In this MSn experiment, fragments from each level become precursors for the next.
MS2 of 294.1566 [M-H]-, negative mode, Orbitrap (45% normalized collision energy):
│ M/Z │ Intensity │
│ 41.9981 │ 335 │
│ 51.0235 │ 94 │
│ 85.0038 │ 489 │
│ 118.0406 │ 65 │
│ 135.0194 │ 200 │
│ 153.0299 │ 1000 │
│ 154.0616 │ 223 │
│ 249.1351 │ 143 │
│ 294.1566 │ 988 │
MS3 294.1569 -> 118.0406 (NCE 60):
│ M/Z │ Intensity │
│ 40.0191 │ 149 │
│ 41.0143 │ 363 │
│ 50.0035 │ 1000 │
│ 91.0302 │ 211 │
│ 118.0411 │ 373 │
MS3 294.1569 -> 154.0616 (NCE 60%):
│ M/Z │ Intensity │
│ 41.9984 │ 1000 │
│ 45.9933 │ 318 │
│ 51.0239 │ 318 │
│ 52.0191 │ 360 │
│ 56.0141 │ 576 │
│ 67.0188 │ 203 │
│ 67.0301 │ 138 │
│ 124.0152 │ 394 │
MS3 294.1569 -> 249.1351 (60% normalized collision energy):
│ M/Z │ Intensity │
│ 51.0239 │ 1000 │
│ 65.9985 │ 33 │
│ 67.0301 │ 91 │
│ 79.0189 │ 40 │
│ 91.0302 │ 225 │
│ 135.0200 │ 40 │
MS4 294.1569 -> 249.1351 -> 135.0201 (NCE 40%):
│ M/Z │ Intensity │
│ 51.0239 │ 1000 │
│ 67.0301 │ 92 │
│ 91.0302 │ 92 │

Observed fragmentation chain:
C13H20N5O3- -(C7H16N2O3)-> C6H4N3-
C13H20N5O3- -(C7H12N2O)-> C6H8N3O2-
C13H20N5O3- -(CH3NO)-> C12H17N4O2- -(C6H14N2)-> C6H3N2O2-
Empirical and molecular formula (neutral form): C13H21N5O3
Annotated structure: CCCc1[nH]nc(C(=O)N2CC(CN)CC2C)c1[N+](=O)[O-]
